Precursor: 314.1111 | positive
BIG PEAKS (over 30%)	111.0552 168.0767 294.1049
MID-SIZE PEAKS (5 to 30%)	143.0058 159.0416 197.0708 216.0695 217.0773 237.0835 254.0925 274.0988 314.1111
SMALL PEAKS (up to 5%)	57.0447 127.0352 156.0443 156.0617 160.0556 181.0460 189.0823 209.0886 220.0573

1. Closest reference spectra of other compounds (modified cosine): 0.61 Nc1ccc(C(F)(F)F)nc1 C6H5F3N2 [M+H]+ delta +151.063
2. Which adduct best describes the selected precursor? [M+H]+
3. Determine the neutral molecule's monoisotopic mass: 313.1038
4. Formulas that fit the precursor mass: C14H14F3N3O2 (0.0 ppm), C12H11N9O2 (+0.8 ppm), C19H17ClFN (+1.5 ppm), C12H19N5OS2 (+2.3 ppm); 25 CHNOPSFCl formulas within 5 ppm
5. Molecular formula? C14H14F3N3O2
6. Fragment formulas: 294.1049 C14H14F2N3O2+; 274.0988 C14H13FN3O2+; 254.0925 C14H12N3O2+; 168.0767 C7H10N3O2+; 159.0416 C8H6F3+; 127.0352 C7H5F2+; 111.0552 C5H7N2O+
7. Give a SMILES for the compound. n1(C)c(NCc2cccc(C(F)(F)F)c2)cc(=O)n(C)c1=O
8. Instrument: Orbitrap ID-X
9. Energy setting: 45% (normalized)
